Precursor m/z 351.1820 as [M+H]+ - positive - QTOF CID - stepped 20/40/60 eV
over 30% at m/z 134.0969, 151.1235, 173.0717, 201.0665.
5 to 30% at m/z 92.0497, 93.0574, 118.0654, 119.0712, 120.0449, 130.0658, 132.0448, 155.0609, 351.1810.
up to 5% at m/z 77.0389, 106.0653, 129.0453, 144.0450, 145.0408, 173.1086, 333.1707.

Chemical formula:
C20H22N4O2
Annotation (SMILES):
CCCC(NC(=O)CCc1nc2ccccc2c(=O)[nH]1)c1ccccn1
